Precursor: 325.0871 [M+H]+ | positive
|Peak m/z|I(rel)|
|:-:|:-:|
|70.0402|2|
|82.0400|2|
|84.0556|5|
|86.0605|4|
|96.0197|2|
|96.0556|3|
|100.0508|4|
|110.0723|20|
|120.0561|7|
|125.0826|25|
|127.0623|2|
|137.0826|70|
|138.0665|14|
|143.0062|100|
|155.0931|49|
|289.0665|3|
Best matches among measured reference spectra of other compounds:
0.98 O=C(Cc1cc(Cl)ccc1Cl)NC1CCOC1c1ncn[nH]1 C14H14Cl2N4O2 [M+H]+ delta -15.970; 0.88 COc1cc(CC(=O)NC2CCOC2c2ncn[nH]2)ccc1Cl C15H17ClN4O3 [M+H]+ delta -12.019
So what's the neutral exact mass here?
324.0789
Which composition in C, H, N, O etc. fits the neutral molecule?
C14H14ClFN4O2
Label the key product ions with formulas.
155.0931 C6H11N4O+, 143.0062 C7H5ClF+, 138.0665 C6H8N3O+, 137.0826 C6H9N4+, 125.0826 C5H9N4+, 120.0561 C6H6N3+, 86.0605 C4H8NO+, 84.0556 C3H6N3+
Connectivity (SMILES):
O=C(Cc1c(F)cccc1Cl)NC1CCOC1c1ncn[nH]1
Instrument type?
Bruker timsTOF Pro 2
Which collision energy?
40 eV
CCS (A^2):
164.6
